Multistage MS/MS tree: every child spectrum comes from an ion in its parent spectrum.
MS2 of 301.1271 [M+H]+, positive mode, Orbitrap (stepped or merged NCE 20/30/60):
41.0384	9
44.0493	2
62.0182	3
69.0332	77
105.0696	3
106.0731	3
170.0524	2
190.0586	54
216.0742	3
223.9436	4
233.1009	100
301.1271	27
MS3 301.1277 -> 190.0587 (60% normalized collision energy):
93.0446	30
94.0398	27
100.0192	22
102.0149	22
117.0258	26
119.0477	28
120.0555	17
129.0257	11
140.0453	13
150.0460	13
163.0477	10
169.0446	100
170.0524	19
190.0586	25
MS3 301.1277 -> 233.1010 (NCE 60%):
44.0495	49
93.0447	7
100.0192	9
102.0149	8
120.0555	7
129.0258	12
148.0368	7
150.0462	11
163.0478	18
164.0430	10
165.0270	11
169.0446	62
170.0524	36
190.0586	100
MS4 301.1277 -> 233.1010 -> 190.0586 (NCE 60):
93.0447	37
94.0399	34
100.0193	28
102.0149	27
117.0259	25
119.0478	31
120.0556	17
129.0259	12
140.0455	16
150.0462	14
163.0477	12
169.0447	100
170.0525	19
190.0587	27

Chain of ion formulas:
C13H16F3N4O+ -(C6H9NO)-> C7H7F3N3+
C13H16F3N4O+ -(C4H4O)-> C9H12F3N4+ -(C2H5N)-> C7H7F3N3+
Question: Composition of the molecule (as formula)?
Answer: C13H15F3N4O
Question: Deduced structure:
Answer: O=C(C1CC1)N1CCN(c2nccc(C(F)(F)F)n2)CC1
Question: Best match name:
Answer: 2-(4-cyclopropanecarbonylpiperazin-1-yl)-4-(trifluoromethyl)pyrimidine
